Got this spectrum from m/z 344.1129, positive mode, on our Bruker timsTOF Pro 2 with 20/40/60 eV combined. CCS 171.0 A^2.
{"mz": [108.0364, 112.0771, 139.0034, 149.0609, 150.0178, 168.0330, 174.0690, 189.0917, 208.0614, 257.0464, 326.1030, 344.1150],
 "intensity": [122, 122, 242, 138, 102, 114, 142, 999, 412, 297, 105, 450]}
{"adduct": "[M+H]+", "formula": "C18H17NO6", "smiles": "O=C(O)c1coc(C(=O)N2CCCC2c2cccc3c2OCCO3)c1", "name": "5-[2-(2,3-dihydro-1,4-benzodioxin-5-yl)pyrrolidine-1-carbonyl]furan-3-carboxylic acid"}
